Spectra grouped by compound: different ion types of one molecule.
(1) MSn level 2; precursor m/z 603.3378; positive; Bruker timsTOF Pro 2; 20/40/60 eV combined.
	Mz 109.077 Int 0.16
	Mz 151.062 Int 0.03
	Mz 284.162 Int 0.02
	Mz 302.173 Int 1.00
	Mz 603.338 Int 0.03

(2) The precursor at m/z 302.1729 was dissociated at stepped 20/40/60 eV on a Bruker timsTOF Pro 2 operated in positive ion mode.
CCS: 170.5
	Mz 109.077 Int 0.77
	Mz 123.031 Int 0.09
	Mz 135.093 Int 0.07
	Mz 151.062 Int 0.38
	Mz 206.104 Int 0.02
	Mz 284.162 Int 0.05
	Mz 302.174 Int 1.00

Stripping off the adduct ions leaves 301.1653 from 603.3378 as [2M+H]+; 301.1656 from 302.1729 as [M+H]+.
formula: C14H19N7O
fragments: from the [2M+H]+ precursor, 302.173 C14H20N7O+, 151.062 C6H7N4O+, 109.077 C6H9N2+
smiles: Cn1ncc2c1CCCN(C(=O)c1nc3n(n1)CCCN3)C2
name: 1-methyl-5-{4H,5H,6H,7H-[1,2,4]triazolo[1,5-a]pyrimidine-2-carbonyl}-1H,4H,5H,6H,7H,8H-pyrazolo[4,3-c]azepine
